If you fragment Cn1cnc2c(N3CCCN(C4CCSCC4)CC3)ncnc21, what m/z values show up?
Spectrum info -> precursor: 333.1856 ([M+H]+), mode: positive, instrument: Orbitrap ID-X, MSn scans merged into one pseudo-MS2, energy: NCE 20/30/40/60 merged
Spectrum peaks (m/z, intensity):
strong (> 30 %)	162.0773 [C7H8N5+] 133.0508 [C6H5N4+] 150.0773 [C6H8N5+] 190.1086 [C9H12N5+] 218.1401 [C11H16N5+] 178.1087 [C8H12N5+]
medium (5–30 %)	106.0399 79.0290 135.0664 [C6H7N4+] 333.1854 [C16H25N6S+] 42.0339 [C2H4N+] 98.0963 [C6H12N+] 108.0555
weak (≤ 5 %)	81.0447 123.0664 54.0338 [C3H4N+]
